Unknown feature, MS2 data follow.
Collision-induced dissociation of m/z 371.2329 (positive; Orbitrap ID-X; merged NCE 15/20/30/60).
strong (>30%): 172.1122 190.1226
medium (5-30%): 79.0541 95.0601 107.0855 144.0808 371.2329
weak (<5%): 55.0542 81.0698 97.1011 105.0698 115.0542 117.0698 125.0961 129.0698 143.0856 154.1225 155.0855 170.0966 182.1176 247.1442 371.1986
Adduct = [M+H]+
Neutral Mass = 370.2256
Formula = C22H30N2O3
Smiles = O=C(CCC1CCCC1)NCC(=O)N1CCCC2(C1)OCc1ccccc12
